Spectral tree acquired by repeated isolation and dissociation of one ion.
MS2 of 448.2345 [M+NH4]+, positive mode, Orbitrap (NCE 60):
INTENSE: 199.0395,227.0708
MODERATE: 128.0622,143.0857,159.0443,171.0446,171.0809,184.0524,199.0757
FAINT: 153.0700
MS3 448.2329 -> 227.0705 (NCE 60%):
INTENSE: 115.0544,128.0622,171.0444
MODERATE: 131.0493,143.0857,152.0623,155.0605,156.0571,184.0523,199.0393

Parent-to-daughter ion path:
C24H34NO7+ -(C10H23NO4)-> C14H11O3+
- Give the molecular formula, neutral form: C24H30O7
- Identify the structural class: Phenylpropanoids and polyketides > Coumarins and derivatives > Furanocoumarins
- Give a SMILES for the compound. CC(C)CC(=O)OC1c2c(ccc3ccc(=O)oc23)OC1C(C)(C)OC(=O)CC(C)C
- Record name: Athamantin
- Associated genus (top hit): Peucedanum
